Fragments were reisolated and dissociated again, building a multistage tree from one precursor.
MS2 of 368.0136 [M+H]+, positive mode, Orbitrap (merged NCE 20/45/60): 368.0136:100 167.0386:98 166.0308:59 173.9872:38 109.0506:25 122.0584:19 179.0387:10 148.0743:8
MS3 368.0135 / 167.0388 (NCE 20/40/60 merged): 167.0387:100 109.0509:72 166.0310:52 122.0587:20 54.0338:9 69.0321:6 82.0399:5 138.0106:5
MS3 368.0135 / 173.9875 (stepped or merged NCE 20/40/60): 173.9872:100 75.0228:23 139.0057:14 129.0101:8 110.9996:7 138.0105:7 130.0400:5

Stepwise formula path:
C14H12Cl2N5OS+, minus C8H5Cl2NO gives C6H7N4S+
C14H12Cl2N5OS+, minus C7H6N4OS gives C7H6Cl2N+
Elemental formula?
C14H11Cl2N5OS
Name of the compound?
N-(2,6-dichlorophenyl)-2-[(7-methyl[1,2,4]triazolo[4,3-a]pyrimidin-5-yl)sulfanyl]acetamide
What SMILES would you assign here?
Cc1cc(SCC(=O)Nc2c(Cl)cccc2Cl)n2cnnc2n1
